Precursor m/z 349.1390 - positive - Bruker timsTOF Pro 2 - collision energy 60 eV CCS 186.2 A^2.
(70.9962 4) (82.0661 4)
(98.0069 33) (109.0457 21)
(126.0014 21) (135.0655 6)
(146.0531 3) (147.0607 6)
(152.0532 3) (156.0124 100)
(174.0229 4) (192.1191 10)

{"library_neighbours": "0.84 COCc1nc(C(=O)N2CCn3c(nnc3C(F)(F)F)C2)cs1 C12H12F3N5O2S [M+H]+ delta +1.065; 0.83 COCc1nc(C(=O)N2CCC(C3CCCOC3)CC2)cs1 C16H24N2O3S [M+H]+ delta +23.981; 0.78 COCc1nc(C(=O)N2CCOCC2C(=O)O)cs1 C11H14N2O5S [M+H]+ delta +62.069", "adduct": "[M+H]+", "candidate_formulas": "C13H16F4N6O (-1.3 ppm), C18H21FN2O2S (+2.7 ppm), C18H16N6O2 (-5.0 ppm), C11H25ClN2O8 (+5.1 ppm); 84 CHNOPSFCl formulas within 10 ppm", "formula": "C18H21FN2O2S", "fragments": "192.1191 C12H15FN+, 156.0124 C6H6NO2S+, 147.0607 C10H8F+, 126.0014 C5H4NOS+, 109.0457 C7H6F+", "rdbe": "9", "smiles": "COCc1nc(C(=O)N2CCC(Cc3ccc(F)cc3)CC2)cs1", "name": "4-[(4-fluorophenyl)methyl]-1-[2-(methoxymethyl)-1,3-thiazole-4-carbonyl]piperidine"}
